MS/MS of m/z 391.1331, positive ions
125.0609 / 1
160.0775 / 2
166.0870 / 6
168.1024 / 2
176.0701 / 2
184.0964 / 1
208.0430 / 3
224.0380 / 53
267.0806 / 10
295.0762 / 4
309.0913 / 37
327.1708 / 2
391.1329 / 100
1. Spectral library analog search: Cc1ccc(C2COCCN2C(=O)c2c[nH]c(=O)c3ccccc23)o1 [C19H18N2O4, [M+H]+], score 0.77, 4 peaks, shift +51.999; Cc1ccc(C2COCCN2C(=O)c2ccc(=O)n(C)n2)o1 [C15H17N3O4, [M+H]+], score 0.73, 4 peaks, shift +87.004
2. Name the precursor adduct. [M+H]+
3. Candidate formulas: C10H22ClF2N8O2P (-0.4 ppm), C19H22N2O5S (+2.3 ppm), C14H26ClF2N2O4P (-7.3 ppm), C18H21F3O6 (-8.2 ppm), C22H24ClFOS (+9.7 ppm); 147 CHNOPSFCl formulas within 10 ppm
4. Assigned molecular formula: C19H22N2O5S
5. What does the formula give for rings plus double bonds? 10
6. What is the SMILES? Cc1ccc(C2COCCN2S(=O)(=O)c2ccc3c(c2)CCCC(=O)N3)o1
7. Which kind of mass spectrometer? Bruker timsTOF Pro 2
8. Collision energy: 20 eV
9. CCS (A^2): 194.7
